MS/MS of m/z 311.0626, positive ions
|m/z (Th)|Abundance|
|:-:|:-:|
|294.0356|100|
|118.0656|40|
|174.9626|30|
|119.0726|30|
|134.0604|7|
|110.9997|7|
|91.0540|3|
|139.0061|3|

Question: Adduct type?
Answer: [M+H]+
Question: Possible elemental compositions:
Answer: C11H16ClFN2O3S (-0.3 ppm), C7H15ClN8S2 (+1.2 ppm), C10H13F6O2P (-1.3 ppm), C14H15ClN2O2S (+3.4 ppm), C7H14F3N2O6P (+3.8 ppm); 85 CHNOPSFCl formulas within 10 ppm
Question: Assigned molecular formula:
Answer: C14H15ClN2O2S
Question: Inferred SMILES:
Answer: NC(CNS(=O)(=O)c1ccccc1Cl)c1ccccc1
Question: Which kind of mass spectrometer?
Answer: Bruker timsTOF Pro 2
Question: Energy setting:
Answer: 20 eV
Question: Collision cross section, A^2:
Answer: 170.4
